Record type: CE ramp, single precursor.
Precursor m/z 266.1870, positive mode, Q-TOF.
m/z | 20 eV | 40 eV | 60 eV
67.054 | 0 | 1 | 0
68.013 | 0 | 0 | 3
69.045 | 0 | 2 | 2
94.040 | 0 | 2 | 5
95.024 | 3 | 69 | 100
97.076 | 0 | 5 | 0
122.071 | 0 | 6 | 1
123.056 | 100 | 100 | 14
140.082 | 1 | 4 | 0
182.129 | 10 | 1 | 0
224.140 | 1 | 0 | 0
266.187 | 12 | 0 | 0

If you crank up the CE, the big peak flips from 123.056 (C6H7N2O+) to 95.024 (C4H3N2O+).
Question: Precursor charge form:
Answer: [M+H]+
Question: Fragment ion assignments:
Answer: 123.056 C6H7N2O+, 95.024 C4H3N2O+
Question: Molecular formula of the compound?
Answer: C14H23N3O2
Question: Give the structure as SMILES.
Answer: CCn1cc(C(=O)N(C(C)C)C2CCOCC2)cn1
